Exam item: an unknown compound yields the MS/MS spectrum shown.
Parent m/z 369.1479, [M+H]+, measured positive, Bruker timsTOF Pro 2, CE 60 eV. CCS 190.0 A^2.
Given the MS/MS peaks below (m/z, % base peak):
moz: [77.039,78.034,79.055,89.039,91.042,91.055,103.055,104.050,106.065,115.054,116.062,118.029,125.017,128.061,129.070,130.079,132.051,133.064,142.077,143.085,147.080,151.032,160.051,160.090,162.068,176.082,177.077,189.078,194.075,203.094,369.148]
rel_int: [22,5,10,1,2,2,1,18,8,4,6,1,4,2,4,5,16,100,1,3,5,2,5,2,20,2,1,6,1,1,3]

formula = C20H21ClN4O
smiles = Cn1nnc2ccc(C(=O)N3CCC(C)(c4cccc(Cl)c4)CC3)cc21
